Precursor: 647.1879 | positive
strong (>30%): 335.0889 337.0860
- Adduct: [2M+Na]+
- Neutral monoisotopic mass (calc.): 312.0989
- what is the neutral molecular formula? C13H17ClN4O3
- Which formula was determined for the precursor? C26H34Cl2N8NaO6+
- MS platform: Bruker timsTOF Pro 2
- CE: 20 eV
- Collision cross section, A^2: 234.7
